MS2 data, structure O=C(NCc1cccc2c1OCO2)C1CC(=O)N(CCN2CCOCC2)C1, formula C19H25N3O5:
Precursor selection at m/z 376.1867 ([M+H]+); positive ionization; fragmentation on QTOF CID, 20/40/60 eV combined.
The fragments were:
high [over 30%]: 110.0603; 135.0445; 289.1189; 376.1869
mid [5 to 30%]: 82.0651
low [up to 5%]: 77.0386; 79.0542; 114.0918
